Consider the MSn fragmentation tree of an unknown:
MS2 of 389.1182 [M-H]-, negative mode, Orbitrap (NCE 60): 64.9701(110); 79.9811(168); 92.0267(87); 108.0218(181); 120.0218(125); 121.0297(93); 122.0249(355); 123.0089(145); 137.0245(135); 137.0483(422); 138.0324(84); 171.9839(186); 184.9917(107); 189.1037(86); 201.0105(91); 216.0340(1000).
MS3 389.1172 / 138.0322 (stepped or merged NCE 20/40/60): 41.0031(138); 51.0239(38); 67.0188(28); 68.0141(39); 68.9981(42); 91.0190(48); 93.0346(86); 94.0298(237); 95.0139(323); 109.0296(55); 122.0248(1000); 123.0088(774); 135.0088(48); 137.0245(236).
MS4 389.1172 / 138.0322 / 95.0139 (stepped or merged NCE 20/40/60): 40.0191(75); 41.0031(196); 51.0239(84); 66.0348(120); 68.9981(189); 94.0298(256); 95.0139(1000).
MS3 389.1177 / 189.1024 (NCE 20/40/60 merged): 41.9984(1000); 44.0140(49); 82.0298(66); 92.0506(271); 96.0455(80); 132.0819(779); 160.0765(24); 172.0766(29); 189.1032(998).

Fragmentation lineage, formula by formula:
C19H21N2O5S-, minus C8H8O4S gives C11H13N2O-
Formula	C19H22N2O5S
Smiles	c1ccccc1N1CC(CNS(=O)(=O)c2cc(OC)ccc2OC)CC1=O
